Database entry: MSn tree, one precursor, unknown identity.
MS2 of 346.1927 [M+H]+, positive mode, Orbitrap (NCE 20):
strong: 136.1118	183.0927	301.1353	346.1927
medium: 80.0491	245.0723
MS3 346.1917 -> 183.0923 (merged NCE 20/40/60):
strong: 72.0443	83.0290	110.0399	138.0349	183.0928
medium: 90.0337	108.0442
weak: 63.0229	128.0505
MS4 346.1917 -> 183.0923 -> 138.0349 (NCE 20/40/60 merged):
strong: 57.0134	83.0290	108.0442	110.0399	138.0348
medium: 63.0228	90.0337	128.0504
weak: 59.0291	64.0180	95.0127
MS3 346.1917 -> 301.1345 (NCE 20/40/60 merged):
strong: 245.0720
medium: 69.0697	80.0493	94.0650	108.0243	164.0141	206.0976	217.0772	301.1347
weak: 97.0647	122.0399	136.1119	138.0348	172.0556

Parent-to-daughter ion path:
C19H25FN3O2+ -(C10H13NO)-> C9H12FN2O+ -(C2H7N)-> C7H5FNO+
C19H25FN3O2+ -(C2H7N)-> C17H18FN2O2+
{"formula": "C19H24FN3O2", "smiles": "CC(C)CC(C(=O)Nc1ccc(F)c(C(=O)N(C)C)c1)n1cccc1"}
